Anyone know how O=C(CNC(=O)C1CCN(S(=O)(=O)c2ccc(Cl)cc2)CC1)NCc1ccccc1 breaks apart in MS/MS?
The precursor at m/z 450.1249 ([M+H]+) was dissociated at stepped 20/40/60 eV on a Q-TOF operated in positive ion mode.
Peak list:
91.0545/100 = C7H7+|108.0812/55 = C7H10N+|110.9999/30 = C6H4Cl+|174.9620/38 = C6H4ClO2S+|203.9888/25 = C7H7ClNO2S+|258.0355/31 = C11H13ClNO2S+|286.0301/29 = C12H13ClNO3S+|343.0519/19 = C14H16ClN2O4S+|450.1247/8 = C21H25ClN3O4S+
